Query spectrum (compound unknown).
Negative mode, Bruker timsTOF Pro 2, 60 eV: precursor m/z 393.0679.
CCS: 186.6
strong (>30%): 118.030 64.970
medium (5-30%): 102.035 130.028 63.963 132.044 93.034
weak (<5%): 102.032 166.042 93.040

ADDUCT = [M-H]-
NEUTRAL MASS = 394.0754
PRECURSOR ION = C18H18ClN2O4S-
FRAGMENTS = 166.042 C9H9ClN-; 132.044 C8H6NO-; 118.030 C7H4NO-; 102.035 C7H4N-; 64.970 HO2S-; 63.963 O2S-
FORMULA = C18H19ClN2O4S
RDBE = 10
GROUPS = alcohol; sulfonamide; benzene ring; aryl chloride
SMILES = O=S(=O)(Cc1noc2ccccc12)N(CCCO)Cc1cccc(Cl)c1
